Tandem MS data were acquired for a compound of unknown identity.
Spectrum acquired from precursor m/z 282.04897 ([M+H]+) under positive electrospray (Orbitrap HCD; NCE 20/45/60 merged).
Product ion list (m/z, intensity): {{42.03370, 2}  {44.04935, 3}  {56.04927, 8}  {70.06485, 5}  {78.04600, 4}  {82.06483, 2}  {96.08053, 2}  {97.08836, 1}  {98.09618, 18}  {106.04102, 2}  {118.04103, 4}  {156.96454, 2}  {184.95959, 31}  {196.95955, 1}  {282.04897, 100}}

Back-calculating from [M+H]+, 282.04897 - 1.0073 yields a neutral mass of 281.0417 Da.
Allowing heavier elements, C13H16BrNO fits at +0.6 ppm (RDBE 6).
Peak-by-peak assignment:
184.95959 C7H6BrO+, loss of C6H11N
98.09618 C6H12N+, loss of C7H5BrO
78.04600 C6H6+, loss of C7H11BrNO
70.06485 C4H8N+, loss of C9H9BrO
56.04927 C3H6N+, loss of C10H11BrO
Fragmentation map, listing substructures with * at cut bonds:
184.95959 *Cc1cc(Br)ccc1O*
98.09618 *CC1(*)CCNCC1
70.06485 *CCNCC*
The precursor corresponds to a C13H16BrNO species with structure c12cc(Br)ccc1OC1(CCNCC1)CC2.
